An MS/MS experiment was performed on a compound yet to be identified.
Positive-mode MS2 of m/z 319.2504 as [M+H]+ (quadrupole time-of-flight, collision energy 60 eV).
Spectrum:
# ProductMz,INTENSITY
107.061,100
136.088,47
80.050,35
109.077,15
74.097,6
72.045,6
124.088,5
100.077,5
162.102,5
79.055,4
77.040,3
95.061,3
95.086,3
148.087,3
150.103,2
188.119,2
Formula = C18H30N4O
Groups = amide; aniline nitrogen; piperidine
Smiles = C(CC1CCN(c2nc(C)cnc2C)CC1)C(=O)N(CC)CC
